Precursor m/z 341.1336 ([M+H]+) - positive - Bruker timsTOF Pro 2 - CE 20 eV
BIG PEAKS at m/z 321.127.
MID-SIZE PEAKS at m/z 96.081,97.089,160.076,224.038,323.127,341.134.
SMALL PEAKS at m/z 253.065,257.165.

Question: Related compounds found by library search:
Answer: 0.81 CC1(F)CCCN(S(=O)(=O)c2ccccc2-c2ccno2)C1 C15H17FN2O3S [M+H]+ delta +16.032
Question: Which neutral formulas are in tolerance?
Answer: C17H25O3PS (+0.4 ppm), C16H21FN2O3S (+1.9 ppm), C12H21FN2O8 (-5.5 ppm), C16H24ClF3S (+7.0 ppm), C21H21ClO2 (+9.7 ppm); 70 CHNOPSFCl formulas within 10 ppm
Question: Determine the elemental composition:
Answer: C16H21FN2O3S
Question: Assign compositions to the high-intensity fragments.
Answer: 321.127 C16H21N2O3S+, 224.038 C10H10NO3S+, 97.089 C6H11N+, 96.081 C6H10N+
Question: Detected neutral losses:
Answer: FH (hydrogen fluoride) to 321.127
Question: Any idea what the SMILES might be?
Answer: N1(S(=O)(=O)c2ccc3c(c2)N(C(C)=O)CC3)CCCC(C)(F)C1
